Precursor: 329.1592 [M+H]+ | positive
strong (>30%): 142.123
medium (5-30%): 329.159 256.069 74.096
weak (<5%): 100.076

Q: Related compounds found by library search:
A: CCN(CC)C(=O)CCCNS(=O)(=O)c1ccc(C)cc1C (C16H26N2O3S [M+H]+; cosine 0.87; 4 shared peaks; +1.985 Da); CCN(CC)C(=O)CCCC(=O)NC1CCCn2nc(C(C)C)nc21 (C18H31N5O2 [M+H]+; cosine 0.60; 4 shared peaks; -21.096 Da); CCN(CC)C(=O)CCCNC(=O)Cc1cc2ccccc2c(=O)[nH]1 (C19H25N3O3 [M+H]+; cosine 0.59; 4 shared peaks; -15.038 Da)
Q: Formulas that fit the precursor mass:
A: C12H21ClN8O (-2.3 ppm), C15H19F3N4O (+2.5 ppm), C13H25FO8 (-4.3 ppm), C14H21FN4O4 (-8.4 ppm); 45 CHNOPSFCl formulas within 10 ppm
Q: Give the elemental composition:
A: C15H19F3N4O
Q: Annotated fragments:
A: 256.069 C11H9F3N3O+, 142.123 C8H16NO+, 74.096 C4H12N+
Q: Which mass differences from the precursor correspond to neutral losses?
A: C4H11N (diethylamine) to 256.069
Q: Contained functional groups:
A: amide; nitrile; pyridine; trifluoromethyl
Q: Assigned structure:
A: N#Cc1ccc(C(F)(F)F)nc1NCCCC(=O)N(CC)CC
Q: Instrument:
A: Bruker timsTOF Pro 2
Q: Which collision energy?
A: 20 eV
Q: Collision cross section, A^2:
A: 171.1
